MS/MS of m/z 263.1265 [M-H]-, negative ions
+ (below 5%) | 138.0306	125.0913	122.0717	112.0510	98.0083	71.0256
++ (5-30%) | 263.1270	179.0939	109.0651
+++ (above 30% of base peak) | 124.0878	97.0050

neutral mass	264.1335
candidate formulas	C11H16N6O2 (+1.1 ppm), C8H17FN6O3 (-3.2 ppm), C16H21FS (-3.9 ppm), C10H20N2O6 (+6.2 ppm), C13H22F2OS (-8.2 ppm); 16 CHNOPSFCl formulas within 10 ppm
formula	C11H16N6O2
name	3-(3-ethyl-1-methyl-1H-pyrazol-5-yl)-1-[(3-methyl-1,2,4-oxadiazol-5-yl)methyl]urea
smiles	c1(CNC(=O)Nc2cc(CC)nn2C)nc(C)no1
instrument	Bruker timsTOF Pro 2
collision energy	20 eV
ccs	169.0
